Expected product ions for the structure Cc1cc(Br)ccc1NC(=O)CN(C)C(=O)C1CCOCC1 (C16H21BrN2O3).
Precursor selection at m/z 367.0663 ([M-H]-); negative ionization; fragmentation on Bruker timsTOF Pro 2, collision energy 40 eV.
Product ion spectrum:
255.014	100	C10H12BrN2O-
183.976	41	C7H7BrN-
78.919	15	Br-
237.003	6	C10H10BrN2-
167.059	6	C8H9NO3-
